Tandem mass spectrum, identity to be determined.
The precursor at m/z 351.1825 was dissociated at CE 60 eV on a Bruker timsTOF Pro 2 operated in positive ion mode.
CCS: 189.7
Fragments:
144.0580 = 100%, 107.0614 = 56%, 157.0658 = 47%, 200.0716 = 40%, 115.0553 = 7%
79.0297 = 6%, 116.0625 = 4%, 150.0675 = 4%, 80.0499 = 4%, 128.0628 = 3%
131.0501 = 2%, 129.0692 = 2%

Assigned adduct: [M+H]+. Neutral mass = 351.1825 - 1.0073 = 350.1752 Da.
44 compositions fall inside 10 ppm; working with C20H22N4O2 (+2.7 ppm; RDBE 12).
Major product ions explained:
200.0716 C12H10NO2+, loss of C8H13N3
157.0658 C11H9O+, loss of C9H14N4O
150.0675 C7H8N3O+, loss of C13H15NO
116.0625 C9H8+, loss of C11H15N4O2
115.0553 C9H7+, loss of C11H16N4O2
107.0614 C6H7N2+, loss of C14H16N2O2
79.0297 C4H3N2+, loss of C16H20N2O2
Substructure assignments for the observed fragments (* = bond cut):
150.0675 *C(=O)NCCc1cnccn1
107.0614 *CCc1cnccn1
79.0297 *c1cnccn1
Structure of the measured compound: N-[2-(pyrazin-2-yl)ethyl]spiro[chromene-2,4'-piperidine]-1'-carboxamide, C20H22N4O2, c12ccccc1C=CC1(CCN(C(=O)NCCc3cnccn3)CC1)O2.
